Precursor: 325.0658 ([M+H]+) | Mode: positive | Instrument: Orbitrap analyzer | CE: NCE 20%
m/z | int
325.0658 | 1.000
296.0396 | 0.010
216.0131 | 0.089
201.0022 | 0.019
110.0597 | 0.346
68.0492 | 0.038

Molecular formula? C13H17BrN4O. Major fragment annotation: 216.0131 C7H11BrN3+, 110.0597 C6H8NO+, 68.0492 C4H6N+. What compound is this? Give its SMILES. Cc1noc(C)c1CN1CC(Cn2cc(Br)cn2)C1.
